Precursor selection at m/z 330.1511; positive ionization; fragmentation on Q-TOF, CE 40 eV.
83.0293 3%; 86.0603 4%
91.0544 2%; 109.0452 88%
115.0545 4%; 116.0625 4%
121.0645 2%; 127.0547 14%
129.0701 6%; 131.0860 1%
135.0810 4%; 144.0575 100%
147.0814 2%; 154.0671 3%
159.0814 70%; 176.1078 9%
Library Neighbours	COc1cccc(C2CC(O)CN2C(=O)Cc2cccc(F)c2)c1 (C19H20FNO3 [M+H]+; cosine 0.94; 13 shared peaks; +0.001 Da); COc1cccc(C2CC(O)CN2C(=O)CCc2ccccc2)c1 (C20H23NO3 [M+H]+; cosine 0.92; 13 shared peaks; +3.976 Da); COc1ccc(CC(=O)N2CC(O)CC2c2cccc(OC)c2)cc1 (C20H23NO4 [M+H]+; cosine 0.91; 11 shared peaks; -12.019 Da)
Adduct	[M+H]+
Neutral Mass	329.1427
Formula	C19H20FNO3
Fragments	144.0575 C10H8O+, 127.0547 C10H7+, 109.0452 C7H6F+
Smiles	O(C)c1cccc(C2CC(O)CN2C(=O)Cc2ccccc2F)c1
